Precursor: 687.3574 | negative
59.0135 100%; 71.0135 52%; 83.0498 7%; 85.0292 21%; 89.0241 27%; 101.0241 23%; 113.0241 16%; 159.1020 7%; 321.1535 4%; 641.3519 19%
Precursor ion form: [M+HCOO]-. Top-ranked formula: C33H54O12. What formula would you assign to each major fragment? 101.0241 C4H5O3-; 89.0241 C3H5O3-; 85.0292 C4H5O2-; 71.0135 C3H3O2-; 59.0135 C2H3O2-. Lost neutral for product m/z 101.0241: C30H50O11. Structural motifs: ketone; alcohol; glycoside; steroid-type tetracycle. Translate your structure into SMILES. CC(C)(CCC(O)C(C)(O)C1CCC2(O)C3=CC(=O)C4CC(O)C(O)CC4(C)C3CCC12C)OC1OC(CO)C(O)C(O)C1O. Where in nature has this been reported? Rhaponticum carthamoides, Pfaffia iresinoides. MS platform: Orbitrap ID-X, MSn scans merged into one pseudo-MS2. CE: NCE 15/20/40/60 merged.
